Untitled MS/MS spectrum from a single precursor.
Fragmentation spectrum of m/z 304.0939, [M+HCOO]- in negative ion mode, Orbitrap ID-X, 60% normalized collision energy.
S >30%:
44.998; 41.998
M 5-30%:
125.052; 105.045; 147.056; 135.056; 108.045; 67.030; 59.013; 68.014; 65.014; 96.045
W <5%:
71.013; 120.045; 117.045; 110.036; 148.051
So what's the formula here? C10H14FN3O4. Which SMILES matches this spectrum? CC1(F)C(O)C(CO)OC1n1ccc(N)nc1=O.
